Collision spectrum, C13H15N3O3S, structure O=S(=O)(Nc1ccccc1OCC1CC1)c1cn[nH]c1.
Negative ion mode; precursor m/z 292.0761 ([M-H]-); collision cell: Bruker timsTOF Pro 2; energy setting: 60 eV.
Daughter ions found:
66.023 : 92.6 C3H2N2-,
67.031 : 49.8 C3H3N2-,
82.017 : 100.0,
129.984 : 88.2 C3H2N2O2S-
